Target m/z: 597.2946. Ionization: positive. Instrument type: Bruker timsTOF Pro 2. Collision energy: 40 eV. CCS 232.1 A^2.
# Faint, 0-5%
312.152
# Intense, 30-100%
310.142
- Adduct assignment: [2M+Na]+
- State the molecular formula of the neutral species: C17H21NO3
- Peak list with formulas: 310.142 C17H21NNaO3+
